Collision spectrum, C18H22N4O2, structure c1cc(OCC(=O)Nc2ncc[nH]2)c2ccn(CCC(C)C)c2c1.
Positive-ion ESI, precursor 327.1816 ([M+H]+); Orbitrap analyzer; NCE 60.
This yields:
strong (>30%): 83.0474 84.0552 96.0552 110.0345
medium (5-30%): 118.0409 132.0804 146.0596 147.0674 160.0753 188.0704 188.1433 216.1382
weak (<5%): 57.0444 82.0522 118.0647 124.0503 125.0579 148.0753 203.1301
